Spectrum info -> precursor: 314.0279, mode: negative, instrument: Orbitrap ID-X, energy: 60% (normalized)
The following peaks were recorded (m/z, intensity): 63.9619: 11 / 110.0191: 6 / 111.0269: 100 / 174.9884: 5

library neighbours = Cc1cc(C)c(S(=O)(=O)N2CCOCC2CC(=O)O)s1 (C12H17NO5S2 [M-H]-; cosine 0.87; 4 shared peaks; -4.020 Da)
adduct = [M-H]-
candidate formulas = C11H13N3O4S2 (+1.4 ppm), C8H9ClF3N5O3 (+1.8 ppm), C10H9N3O9 (+4.1 ppm); 35 CHNOPSFCl formulas within 5 ppm
formula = C11H13N3O4S2
rdbe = 7
smiles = S(=O)(=O)(Nc1cnn(CC(=O)O)c1)c1cc(C)sc1C
